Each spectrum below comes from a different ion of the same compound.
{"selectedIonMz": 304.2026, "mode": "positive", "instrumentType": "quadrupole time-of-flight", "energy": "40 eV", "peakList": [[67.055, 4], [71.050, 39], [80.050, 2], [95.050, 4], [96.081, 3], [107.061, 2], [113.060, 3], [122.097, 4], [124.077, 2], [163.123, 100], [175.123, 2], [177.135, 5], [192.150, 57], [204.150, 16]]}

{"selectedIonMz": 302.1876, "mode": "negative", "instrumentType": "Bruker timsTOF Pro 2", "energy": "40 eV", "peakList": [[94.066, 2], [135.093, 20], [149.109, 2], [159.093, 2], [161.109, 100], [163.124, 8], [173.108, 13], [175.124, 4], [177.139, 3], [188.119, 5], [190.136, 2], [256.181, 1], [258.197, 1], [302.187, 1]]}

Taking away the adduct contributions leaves 303.1953 from 304.2026 as [M+H]+, 303.1949 from 302.1876 as [M-H]-.
Predicted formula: C17H25N3O2
Formula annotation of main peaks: from the [M-H]- precursor, 188.119 C11H14N3-, 173.108 C11H13N2-, 163.124 C10H15N2-, 161.109 C10H13N2-, 135.093 C8H11N2-
Which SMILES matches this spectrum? CC(C)(C)c1ncc2c(n1)CCN(CC1(CC(=O)O)CC1)C2
What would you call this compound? 2-[1-({2-tert-butyl-5H,6H,7H,8H-pyrido[4,3-d]pyrimidin-6-yl}methyl)cyclopropyl]acetic acid
